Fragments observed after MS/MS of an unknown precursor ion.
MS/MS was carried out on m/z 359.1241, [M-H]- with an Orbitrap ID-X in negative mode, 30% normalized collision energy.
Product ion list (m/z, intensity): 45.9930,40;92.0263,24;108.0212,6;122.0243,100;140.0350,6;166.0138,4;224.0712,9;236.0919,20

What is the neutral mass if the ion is [M-H]-? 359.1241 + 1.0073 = 360.1314 Da.
Candidates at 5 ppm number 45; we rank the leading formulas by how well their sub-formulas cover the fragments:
C13H21ClN6O4 +0.3 ppm, 100%
C12H21N6O5P +0.8 ppm, 100%
C18H20N2O6 -2.1 ppm, 100%
C11H17FN8O5 +2.2 ppm, 100%
Parsimony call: C18H20N2O6 (-2.1 ppm, RDBE 10) beats C13H21ClN6O4, which covers the fragments equally but needs more heteroatom kinds.
Annotated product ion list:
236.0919 C12H14NO4-, loss of C6H5NO2
224.0712 C14H10NO2-, loss of C4H9NO4
122.0243 C6H4NO2-, loss of C12H15NO4
92.0263 C6H4O-, loss of C12H15N2O5
45.9930 NO2-, loss of C18H19NO4
Give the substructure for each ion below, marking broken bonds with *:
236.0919 *C1C(C(=O)OC)=C(C)NC(C)=C1C(=O)OCC
122.0243 *c1cccc([N+](=O)[O-])c1
Everything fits nitrendipine, C18H20N2O6, SMILES CCOC(=O)C1=C(C)NC(C)=C(C(=O)OC)C1c1cccc([N+](=O)[O-])c1.
Predicted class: Organoheterocyclic compounds > Pyridines and derivatives > Hydropyridines
